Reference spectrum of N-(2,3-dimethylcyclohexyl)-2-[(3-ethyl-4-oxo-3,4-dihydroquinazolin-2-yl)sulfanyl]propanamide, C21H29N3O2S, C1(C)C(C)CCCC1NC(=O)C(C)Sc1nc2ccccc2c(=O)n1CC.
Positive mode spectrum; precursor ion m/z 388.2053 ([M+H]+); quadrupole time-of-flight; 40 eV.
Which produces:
strong (>30%): 261.070 146.061 233.039
medium (5-30%): 205.044 154.160 174.056 233.075 111.117 263.067
weak (<5%): 69.070 235.036
